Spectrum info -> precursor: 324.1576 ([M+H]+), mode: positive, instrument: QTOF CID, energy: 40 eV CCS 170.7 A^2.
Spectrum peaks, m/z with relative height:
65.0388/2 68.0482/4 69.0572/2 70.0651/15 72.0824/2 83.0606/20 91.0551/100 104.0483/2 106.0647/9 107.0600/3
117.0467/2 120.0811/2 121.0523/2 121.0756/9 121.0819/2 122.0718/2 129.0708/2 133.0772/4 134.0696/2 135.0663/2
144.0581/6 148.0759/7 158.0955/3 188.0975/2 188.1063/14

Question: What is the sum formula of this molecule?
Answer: C16H17N7O
Question: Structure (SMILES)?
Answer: O=C(Cc1ccccc1)N1CCC(Nc2ccc3nnnn3n2)C1
